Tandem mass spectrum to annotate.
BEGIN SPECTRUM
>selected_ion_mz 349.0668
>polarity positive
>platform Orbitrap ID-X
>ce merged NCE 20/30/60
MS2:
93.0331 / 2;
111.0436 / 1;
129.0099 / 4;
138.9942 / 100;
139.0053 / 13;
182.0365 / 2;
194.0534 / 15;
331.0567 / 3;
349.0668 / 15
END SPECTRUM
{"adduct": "[M+H]+", "neutral_mass": "348.0601", "precursor_ion": "C13H13ClF3N4O2+", "fragments": "331.0567 C13H11ClF3N4O+; 194.0534 C6H7F3N3O+; 138.9942 C7H4ClO+", "neutral_losses": "H2O (water) to 331.0567", "formula": "C13H12ClF3N4O2", "rdbe": "8", "groups": "amide, benzene ring, trifluoromethyl, aryl chloride", "smiles": "Cn1c(C(F)(F)F)nn(CCNC(=O)c2ccccc2Cl)c1=O"}
